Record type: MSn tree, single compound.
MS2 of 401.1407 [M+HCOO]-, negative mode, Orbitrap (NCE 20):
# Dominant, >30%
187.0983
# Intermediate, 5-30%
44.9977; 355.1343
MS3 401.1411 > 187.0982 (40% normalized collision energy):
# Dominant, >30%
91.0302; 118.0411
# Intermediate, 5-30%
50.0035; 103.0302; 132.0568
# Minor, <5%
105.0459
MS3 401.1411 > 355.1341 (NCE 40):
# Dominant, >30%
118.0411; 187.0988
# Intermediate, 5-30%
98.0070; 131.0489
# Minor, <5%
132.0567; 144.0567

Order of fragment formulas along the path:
C18H21N6O3S- -(CH2O2)-> C17H19N6OS-
Assigned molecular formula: C17H20N6OS
In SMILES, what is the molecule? Cc1csc(C(C)NC(=O)N2CCN(c3ccc(C#N)cn3)CC2)n1
